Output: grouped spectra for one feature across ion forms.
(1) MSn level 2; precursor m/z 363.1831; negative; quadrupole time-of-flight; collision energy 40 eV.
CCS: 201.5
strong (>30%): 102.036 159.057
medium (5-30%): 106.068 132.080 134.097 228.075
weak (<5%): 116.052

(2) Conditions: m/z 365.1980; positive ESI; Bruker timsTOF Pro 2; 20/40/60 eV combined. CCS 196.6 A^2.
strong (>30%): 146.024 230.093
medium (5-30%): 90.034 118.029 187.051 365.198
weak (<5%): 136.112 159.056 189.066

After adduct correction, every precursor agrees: 364.1904 from 363.1831 as [M-H]-; 364.1907 from 365.1980 as [M+H]+.
Q: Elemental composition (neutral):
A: C21H24N4O2
Q: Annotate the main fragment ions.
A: from the [M+H]+ precursor, 230.093 C12H12N3O2+; 187.051 C10H7N2O2+; 159.056 C9H7N2O+; 118.029 C7H4NO+; 90.034 C6H4N+
Q: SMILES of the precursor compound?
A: c1cc(C(=O)NCCN(CC)c2ccccc2C)ccc1-c1nnc(C)o1
Q: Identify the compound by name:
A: N-{2-[ethyl(2-methylphenyl)amino]ethyl}-4-(5-methyl-1,3,4-oxadiazol-2-yl)benzamide
